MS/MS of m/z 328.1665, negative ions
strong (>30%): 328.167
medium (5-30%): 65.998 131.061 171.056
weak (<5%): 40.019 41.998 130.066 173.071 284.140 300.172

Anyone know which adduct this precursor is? [M-H]-
Possible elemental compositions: C18H23N3O3 (-0.5 ppm), C15H27ClF3NO (+1.4 ppm), C12H24N7O2P (+2.6 ppm), C11H20FN9O2 (+4.2 ppm), C18H26ClF2N (+4.8 ppm); 17 CHNOPSFCl formulas within 5 ppm
Predicted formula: C18H23N3O3
Characteristic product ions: 41.998 = cyanate
IHD? 9
Canonical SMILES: CCC1(C)COCCN1C(=O)c1cc(=O)n(-c2ccc(C)cc2)[nH]1
Instrument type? Orbitrap ID-X
CE: stepped or merged NCE 20/45/60
